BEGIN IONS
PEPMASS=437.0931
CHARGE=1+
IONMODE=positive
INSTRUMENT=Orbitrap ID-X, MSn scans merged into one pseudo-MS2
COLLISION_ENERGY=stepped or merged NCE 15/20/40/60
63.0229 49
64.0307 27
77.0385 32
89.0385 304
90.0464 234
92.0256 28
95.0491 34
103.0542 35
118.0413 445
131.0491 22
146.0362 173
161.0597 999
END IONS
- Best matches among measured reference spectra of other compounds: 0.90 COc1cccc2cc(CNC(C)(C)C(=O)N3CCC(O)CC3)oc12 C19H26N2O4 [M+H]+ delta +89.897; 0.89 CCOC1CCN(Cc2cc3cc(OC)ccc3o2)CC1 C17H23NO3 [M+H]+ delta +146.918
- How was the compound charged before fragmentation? [M+NH4]+
- Which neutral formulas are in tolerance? C20H18ClNO5S (-0.4 ppm), C14H17ClF3NO8 (-0.5 ppm), C11H17ClF6N3O3P (-1.8 ppm), C21H10F5NO3 (+2.8 ppm), C15H12F3N3O8 (+3.9 ppm); 129 CHNOPSFCl formulas within 5 ppm
- MolecularFormula: C20H18ClNO5S
- Any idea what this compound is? 1-(4-chlorobenzenesulfonyl)-N-[(7-methoxy-1-benzofuran-2-yl)methyl]cyclopropane-1-carboxamide
- Can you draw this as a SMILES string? COc1cccc2cc(CNC(=O)C3(S(=O)(=O)c4ccc(Cl)cc4)CC3)oc12
